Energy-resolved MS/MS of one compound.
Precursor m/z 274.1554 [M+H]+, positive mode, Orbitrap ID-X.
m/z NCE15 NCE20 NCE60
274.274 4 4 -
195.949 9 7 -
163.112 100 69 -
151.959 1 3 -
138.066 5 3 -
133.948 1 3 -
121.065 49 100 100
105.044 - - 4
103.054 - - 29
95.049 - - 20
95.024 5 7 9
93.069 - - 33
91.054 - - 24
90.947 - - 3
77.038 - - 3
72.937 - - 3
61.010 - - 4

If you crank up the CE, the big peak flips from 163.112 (C11H15O+) to 121.065 (C8H9O+).
formula: C15H19N3O2
smiles: CC(C)Oc1ccc(C(C)NC(=O)c2cn[nH]c2)cc1
